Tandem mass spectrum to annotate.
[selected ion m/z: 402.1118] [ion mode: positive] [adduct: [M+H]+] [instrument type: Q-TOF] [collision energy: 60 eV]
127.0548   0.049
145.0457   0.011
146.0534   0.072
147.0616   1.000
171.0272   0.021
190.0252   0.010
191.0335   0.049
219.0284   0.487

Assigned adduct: [M+H]+. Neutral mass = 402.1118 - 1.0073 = 401.1045 Da.
175 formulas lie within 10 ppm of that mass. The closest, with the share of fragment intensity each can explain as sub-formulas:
C15H15F4N7S -0.1 ppm, 100%
C17H13F2N7O3 -0.7 ppm, 100%
C20H20FN3OS2 +3.3 ppm, 100%
The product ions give C20H20FN3OS2 and C15H15F4N7S the same support; formula: C20H20FN3OS2 (+3.3 ppm, RDBE 12).
Main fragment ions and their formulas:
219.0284 C12H8FOS+, loss of C8H13N3S
191.0335 C11H8FS+, loss of C9H13N3OS
Best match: Cc1cnc(N2CCN(C(=O)c3cc(C)c(-c4ccc(F)cc4)s3)CC2)s1 [C20H20FN3OS2]
